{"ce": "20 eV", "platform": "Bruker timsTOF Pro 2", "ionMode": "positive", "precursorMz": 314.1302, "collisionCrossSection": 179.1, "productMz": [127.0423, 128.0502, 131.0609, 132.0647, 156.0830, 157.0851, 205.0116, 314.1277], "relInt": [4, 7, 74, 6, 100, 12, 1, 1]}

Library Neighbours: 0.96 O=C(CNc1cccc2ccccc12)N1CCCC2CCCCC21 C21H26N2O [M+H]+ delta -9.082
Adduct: [M+H]+
Candidate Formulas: C18H20NO2P (-0.8 ppm), C17H16FN3O2 (+0.9 ppm), C12H17ClFN7 (+3.6 ppm), C20H15N3O (+4.5 ppm), C12H16F5N3O (+5.0 ppm); 35 CHNOPSFCl formulas within 10 ppm
Formula: C17H16FN3O2
Smiles: CCOc1cc(F)ccc1NC(=O)CNc1ccc(C#N)cc1
